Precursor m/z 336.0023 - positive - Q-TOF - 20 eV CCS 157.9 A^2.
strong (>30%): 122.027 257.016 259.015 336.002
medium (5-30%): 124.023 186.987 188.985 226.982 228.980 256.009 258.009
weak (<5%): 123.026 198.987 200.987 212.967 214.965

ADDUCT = [M+H]+
FORMULA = C10H14BrN3O3S
FRAGMENTS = 257.016 C9H12BrN3O+; 256.009 C9H11BrN3O+; 226.982 C8H8BrN2O+; 198.987 C7H8BrN2+; 186.987 C6H8BrN2+; 122.027 C3H8NO2S+
SMILES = c1(Br)c(C)ccnc1NC(=O)CN(C)S(C)(=O)=O
